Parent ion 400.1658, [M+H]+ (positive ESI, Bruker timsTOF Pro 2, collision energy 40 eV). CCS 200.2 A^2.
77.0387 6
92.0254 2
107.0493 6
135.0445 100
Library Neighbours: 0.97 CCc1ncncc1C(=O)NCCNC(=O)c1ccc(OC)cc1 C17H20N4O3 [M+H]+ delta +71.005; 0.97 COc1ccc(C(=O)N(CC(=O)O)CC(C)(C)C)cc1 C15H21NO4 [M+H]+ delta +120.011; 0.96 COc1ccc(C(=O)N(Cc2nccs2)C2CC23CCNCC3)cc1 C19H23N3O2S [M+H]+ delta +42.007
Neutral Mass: 399.1583
Formula: C24H21N3O3
Fragments: 135.0445 C8H7O2+, 107.0493 C7H7O+, 77.0387 C6H5+
Groups: amide; methoxy; benzene ring
Smiles: c1cc(C)cc(-c2nc3ccc(C)cc3nc2O)c1NC(=O)c1cccc(OC)c1
